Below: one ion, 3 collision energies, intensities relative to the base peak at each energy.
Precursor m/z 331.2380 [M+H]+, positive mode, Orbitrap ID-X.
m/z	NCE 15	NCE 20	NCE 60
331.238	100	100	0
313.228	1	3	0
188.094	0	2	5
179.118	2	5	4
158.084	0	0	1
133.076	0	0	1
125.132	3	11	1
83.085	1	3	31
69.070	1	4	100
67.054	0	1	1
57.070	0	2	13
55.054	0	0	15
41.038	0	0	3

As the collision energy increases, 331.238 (C20H31N2O2+) gives way to 69.070 (C5H9+) as the dominant ion.
Q: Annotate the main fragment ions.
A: 125.132 C9H17+, 83.085 C6H11+, 69.070 C5H9+, 57.070 C4H9+, 55.054 C4H7+
Q: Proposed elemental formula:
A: C20H30N2O2
Q: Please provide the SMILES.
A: CCCC1CCC(C(=O)Nc2ccccc2N2CCOCC2)CC1
Q: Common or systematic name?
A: N-[2-(morpholin-4-yl)phenyl]-4-propylcyclohexanecarboxamide
